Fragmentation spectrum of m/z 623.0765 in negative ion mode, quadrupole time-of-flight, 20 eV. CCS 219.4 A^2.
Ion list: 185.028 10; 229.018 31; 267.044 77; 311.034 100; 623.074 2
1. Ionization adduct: [2M-H]-
2. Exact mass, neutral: 312.0416
3. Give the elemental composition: C12H12N2O6S
4. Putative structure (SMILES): O=C(O)Cc1cc(S(=O)(=O)Nc2cnoc2)ccc1OC
